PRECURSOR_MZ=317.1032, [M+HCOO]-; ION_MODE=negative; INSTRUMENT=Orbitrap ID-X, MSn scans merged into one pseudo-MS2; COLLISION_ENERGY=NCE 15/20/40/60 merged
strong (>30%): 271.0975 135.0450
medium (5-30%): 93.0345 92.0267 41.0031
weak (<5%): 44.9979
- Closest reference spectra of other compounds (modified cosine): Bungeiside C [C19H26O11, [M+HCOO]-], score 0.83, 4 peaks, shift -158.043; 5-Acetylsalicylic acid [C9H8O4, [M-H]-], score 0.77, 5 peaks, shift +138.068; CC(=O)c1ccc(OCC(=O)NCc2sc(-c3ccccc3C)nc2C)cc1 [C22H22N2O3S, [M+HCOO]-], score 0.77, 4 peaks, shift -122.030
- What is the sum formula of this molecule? C16H16O4
- Precursor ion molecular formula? C17H17O6-
- Loss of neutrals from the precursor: CH2O2 (formic acid from the adduct) to 271.0975
- Class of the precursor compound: Linear 1,3-diarylpropanoids
- Compound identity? Loureirin C
- Translate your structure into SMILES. COc1cc(O)ccc1CCC(=O)c1ccc(O)cc1
- Biological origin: Dracaena draco, Dracaena cochinchinensis, Dracaena cinnabari and others
